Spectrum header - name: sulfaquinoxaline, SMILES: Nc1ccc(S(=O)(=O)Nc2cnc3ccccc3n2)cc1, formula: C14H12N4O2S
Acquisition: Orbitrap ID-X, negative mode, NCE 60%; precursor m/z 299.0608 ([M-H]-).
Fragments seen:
233.0824; 10 / 208.0873; 6 / 144.0562; 100 C8H6N3- / 143.0490; 4 C8H5N3- / 142.0406; 45 C8H4N3- / 117.0454; 17 / 107.0372; 4 / 77.9651; 4 NO2S- / 63.9620; 5 O2S-
